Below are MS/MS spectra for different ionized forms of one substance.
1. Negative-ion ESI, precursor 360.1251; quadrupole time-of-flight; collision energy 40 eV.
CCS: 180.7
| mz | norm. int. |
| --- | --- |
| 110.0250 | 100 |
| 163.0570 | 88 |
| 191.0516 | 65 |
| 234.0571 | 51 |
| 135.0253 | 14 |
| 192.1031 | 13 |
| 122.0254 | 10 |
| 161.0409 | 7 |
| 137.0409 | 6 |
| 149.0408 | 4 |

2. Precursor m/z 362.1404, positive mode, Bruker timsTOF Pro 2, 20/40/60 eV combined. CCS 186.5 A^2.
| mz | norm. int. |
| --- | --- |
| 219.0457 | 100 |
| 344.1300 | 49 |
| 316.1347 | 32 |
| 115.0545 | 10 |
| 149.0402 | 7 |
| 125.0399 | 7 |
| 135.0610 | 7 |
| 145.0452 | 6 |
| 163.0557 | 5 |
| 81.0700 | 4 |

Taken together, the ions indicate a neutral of 361.1324 from 360.1251 as [M-H]-, 361.1331 from 362.1404 as [M+H]+.
formula	C19H20FNO5
fragments	from the [M+H]+ precursor, 344.1300 C19H19FNO4+, 316.1347 C18H19FNO3+, 219.0457 C12H8FO3+, 145.0452 C10H6F+, 125.0399 C7H6FO+
smiles	O=C(NCC1(C(=O)O)CCCC1)c1ccc(COc2ccc(F)cc2)o1
